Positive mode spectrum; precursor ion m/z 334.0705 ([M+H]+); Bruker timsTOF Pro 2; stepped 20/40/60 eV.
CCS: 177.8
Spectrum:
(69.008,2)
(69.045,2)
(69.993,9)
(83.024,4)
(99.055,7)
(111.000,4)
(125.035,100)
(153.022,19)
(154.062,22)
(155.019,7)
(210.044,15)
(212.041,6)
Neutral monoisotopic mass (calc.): 333.0629. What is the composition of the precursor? C14H13ClN5O3+. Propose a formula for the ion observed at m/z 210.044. C9H9ClN3O+. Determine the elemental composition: C14H12ClN5O3. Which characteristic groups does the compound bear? urea; benzene ring; aryl chloride. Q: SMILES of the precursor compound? c1cc(-c2noc(CNC(=O)Nc3cc(C)on3)n2)ccc1Cl.
